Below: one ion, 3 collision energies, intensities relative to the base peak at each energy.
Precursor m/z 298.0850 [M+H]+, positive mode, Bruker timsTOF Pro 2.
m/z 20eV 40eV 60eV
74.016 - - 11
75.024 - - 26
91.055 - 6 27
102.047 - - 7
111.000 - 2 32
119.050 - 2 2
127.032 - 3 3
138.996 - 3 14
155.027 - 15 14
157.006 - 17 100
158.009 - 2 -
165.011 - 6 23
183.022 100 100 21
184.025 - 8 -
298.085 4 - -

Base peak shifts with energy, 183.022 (C9H8ClO2+) first, then 157.006 (C7H6ClO2+) at the top of the ramp.
1. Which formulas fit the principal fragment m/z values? 183.022 C9H8ClO2+; 165.011 C9H6ClO+; 157.006 C7H6ClO2+; 155.027 C8H8ClO+; 138.996 C7H4ClO+; 111.000 C6H4Cl+; 91.055 C7H7+; 75.024 C6H3+
2. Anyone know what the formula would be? C14H16ClNO4
3. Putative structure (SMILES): Clc1cc(CN2CCCC2C(=O)O)cc2c1OCCO2
4. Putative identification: (2R)-1-[(8-chloro-2,3-dihydro-1,4-benzodioxin-6-yl)methyl]pyrrolidine-2-carboxylic acid
